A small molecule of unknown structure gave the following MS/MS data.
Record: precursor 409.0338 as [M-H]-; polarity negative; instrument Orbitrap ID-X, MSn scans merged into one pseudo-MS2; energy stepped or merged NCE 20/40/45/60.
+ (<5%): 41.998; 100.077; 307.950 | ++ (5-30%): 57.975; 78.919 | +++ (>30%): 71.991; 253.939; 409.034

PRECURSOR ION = C16H18BrN4O2S-
FRAGMENTS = 253.939 C8H5BrN3S-; 100.077 C5H10NO-; 78.919 Br-
FORMULA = C16H19BrN4O2S
SMILES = CC(C)(C)C(=O)NCCC(=O)Nc1nc(-c2ccc(Br)cn2)cs1
